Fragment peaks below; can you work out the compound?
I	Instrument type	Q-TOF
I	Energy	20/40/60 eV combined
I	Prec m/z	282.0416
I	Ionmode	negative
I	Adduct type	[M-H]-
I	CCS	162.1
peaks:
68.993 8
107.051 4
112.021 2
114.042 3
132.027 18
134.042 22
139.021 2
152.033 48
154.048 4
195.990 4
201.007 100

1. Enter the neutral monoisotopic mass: 283.0490
2. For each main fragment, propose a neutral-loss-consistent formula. 201.007 C5H6F3NO2S-; 154.048 C5H7F3NO-; 152.033 C5H5F3NO-; 134.042 C5H6F2NO-; 132.027 C5H4F2NO-
3. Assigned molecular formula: C10H12F3NO3S
4. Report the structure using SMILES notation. Cc1occc1S(=O)C(C)C(=O)NCC(F)(F)F
